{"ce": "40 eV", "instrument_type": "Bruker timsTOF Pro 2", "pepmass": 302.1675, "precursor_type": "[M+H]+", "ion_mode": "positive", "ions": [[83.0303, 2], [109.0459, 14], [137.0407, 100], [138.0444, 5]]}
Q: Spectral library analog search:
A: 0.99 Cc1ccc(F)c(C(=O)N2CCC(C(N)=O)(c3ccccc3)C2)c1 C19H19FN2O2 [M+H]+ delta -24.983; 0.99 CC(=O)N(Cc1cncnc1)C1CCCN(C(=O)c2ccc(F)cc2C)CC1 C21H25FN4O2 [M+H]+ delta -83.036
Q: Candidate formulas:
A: C15H25FNO2P (-1.6 ppm), C7H21F2N9S (-2.1 ppm), C11H22F3N3O3 (-3.7 ppm), C17H20FN3O (+3.9 ppm), C12H26F2NO3P (-5.4 ppm); 21 CHNOPSFCl formulas within 10 ppm
Q: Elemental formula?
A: C17H20FN3O
Q: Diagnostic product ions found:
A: 109.0459 = fluorobenzyl
Q: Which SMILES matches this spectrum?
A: Cc1ccc(F)c(C(=O)N2CCC(c3cnn(C)c3)CC2)c1
